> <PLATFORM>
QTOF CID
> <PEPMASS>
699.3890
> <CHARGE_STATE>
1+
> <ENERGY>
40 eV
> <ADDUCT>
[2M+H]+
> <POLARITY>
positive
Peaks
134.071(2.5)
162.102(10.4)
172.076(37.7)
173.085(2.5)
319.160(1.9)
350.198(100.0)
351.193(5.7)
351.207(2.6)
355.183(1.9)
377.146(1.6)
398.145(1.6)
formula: C20H23N5O
rdbe: 12
smiles: O=C(NC1CCN(c2ncccn2)CC1)c1cccc(N2CC=CC2)c1
